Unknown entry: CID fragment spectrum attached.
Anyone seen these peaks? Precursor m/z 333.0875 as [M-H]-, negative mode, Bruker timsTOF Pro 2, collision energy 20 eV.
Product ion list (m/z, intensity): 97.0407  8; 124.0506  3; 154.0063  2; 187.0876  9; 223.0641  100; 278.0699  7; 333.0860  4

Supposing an [M-H]- ion, M works out to 333.0875 + 1.0073 = 334.0948 Da.
Accurate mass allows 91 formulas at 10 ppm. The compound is C14H15ClN6O2 (+0.8 ppm, 10 rings plus double bonds).
Product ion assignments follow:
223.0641 C11H12ClN2O-, loss of C3H2N4O
187.0876 C11H11N2O-, loss of C3H3ClN4O
These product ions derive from O=C(Cn1cnnn1)N1CCN(C(=O)c2cccc(Cl)c2)CC1, molecular formula C14H15ClN6O2.
